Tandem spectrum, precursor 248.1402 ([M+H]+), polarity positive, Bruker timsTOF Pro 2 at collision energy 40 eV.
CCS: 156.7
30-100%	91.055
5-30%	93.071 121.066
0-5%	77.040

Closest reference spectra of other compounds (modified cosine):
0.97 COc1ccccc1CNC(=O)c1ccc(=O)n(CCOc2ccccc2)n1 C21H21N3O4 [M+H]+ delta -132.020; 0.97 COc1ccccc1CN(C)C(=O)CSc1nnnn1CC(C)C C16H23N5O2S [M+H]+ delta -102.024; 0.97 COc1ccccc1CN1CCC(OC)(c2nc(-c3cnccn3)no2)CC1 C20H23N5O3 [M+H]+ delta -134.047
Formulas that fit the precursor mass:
C10H18FN3O3 (-1.2 ppm), C11H22NO3P (-3.3 ppm), C13H17N3O2 (+3.4 ppm), C8H18ClN7 (+6.9 ppm); 6 CHNOPSFCl formulas within 10 ppm
Deduce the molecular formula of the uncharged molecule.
C13H17N3O2
What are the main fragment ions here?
121.066 C8H9O+; 93.071 C7H9+; 91.055 C7H7+
Neutral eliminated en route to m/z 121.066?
C5H9N3O
Which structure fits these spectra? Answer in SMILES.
CCCc1nnc(NCc2ccccc2OC)o1
